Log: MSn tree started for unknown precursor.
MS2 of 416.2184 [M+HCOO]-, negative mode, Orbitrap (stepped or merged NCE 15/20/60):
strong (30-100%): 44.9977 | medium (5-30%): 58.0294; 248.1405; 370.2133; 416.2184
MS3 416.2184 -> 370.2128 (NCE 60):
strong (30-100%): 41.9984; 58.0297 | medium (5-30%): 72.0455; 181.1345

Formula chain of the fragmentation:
C22H30N3O5- -(CH2O2)-> C21H28N3O3-
Question: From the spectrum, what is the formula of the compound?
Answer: C21H29N3O3
Question: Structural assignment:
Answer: CC(=O)NCC12CC(C(=O)NCCc3ccccc3)(C1)C1(CCNCC1)O2
